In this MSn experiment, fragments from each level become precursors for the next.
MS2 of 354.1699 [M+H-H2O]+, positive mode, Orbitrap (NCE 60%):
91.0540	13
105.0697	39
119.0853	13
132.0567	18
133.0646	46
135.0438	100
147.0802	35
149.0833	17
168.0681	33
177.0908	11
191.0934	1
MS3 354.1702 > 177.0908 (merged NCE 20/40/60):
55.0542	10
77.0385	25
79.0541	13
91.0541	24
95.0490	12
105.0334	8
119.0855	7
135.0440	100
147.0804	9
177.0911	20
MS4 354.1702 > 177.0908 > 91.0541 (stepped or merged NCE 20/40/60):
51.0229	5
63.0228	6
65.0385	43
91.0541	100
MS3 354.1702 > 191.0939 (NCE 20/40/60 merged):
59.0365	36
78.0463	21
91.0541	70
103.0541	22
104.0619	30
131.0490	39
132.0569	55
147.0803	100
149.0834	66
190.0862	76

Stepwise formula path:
C21H24NO4+ -(C10H11NO2)-> C11H13O2+ -(C4H6O2)-> C7H7+
C21H24NO4+ -(C10H11O2)-> C11H13NO2+
1. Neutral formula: C21H25NO5
2. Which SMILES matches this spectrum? CC1(C)Cc2cccc(OCC(=O)NCC3(O)CCCc4occc43)c2O1
